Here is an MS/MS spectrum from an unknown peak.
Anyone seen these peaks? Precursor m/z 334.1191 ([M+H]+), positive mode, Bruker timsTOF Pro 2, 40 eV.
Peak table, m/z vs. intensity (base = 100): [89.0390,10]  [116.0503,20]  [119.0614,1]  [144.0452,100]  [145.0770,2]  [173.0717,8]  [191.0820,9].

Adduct [M+H]+ -> M = 334.1191 - 1.0073 = 333.1118 Da
Neutral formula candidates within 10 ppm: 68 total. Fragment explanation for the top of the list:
C12H15N9OS -0.6 ppm, 100%
C19H15N3O3 +1.4 ppm, 100%
C16H16FN3O4 -2.0 ppm, 100%
C9H13F2N9O3 +2.6 ppm, 100%
C17H20NO4P -3.5 ppm, 100%
Equal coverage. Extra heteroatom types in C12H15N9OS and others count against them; C19H15N3O3 stands (+1.4 ppm, RDBE 14).
Sub-formulas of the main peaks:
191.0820 C10H11N2O2+, loss of C9H5NO
173.0717 C10H9N2O+, loss of C9H7NO2
144.0452 C9H6NO+, loss of C10H10N2O2
116.0503 C8H6N+, loss of C11H10N2O3
Solution: {9-methyl-4-oxo-4H-pyrido[1,2-a]pyrimidin-2-yl}methyl 1H-indole-2-carboxylate (C19H15N3O3), SMILES Cc1cccn2c(=O)cc(COC(=O)c3cc4ccccc4[nH]3)nc12.
